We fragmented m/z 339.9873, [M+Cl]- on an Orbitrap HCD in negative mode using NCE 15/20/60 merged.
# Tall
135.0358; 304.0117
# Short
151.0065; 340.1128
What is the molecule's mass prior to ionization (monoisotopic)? 305.0190. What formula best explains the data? C14H9ClFN3S. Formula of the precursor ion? C14H9Cl2FN3S-. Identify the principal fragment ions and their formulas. 304.0117 C14H8ClFN3S-. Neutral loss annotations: ClH (hydrogen chloride) to 304.0117. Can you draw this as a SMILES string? Fc1ccc(Nc2nnc(-c3ccc(Cl)cc3)s2)cc1.
